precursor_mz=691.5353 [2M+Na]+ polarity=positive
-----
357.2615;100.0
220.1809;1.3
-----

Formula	C19H34N4O
Groups	tertiary amine; urea; piperidine; piperazine
Smiles	CN1CCN(CC2CCN(C(=O)NCC3CC=CCC3)CC2)CC1
Instrument	Bruker timsTOF Pro 2
Collision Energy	40 eV
Ccs	289.5
